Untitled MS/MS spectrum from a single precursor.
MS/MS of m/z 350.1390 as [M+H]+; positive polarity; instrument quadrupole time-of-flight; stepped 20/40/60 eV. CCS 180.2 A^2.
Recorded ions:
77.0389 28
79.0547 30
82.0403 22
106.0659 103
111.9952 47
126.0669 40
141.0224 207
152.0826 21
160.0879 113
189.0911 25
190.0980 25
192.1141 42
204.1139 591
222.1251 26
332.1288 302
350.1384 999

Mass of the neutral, [M+H]+ basis: 350.1390 - 1.0073 = 349.1317 Da
Elemental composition C16H20ClN5O2 (+3.4 ppm, RDBE 9), picked from 72 formulas within 10 ppm.
Observed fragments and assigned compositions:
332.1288 C16H19ClN5O+, loss of water (H2O)
204.1139 C11H14N3O+, loss of C5H7ClN2O
141.0224 C6H6ClN2+, loss of C10H15N3O2
126.0669 C5H8N3O+, loss of C11H13ClN2O
111.9952 C5H3ClN+, loss of C11H18N4O2
Assigned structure c12nnc(C3CC(O)C(CNc4ccc(Cl)cn4)C3)n1CCOC2; molecular formula C16H20ClN5O2.
